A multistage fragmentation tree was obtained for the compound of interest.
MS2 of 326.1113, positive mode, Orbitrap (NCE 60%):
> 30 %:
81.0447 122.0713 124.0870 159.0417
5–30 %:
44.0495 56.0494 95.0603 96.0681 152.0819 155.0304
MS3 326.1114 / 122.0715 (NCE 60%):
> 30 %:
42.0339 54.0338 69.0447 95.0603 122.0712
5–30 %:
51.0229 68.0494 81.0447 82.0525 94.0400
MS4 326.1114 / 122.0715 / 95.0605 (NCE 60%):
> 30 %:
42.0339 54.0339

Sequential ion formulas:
C15H15F3N3O2+, minus C9H7F3O2 gives C6H8N3+, minus CHN gives C5H7N2+
What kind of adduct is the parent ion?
[M+H]+
Formula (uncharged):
C15H14F3N3O2
2D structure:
OC(C(=O)N1CCn2ccnc2C1)c1cccc(C(F)(F)F)c1
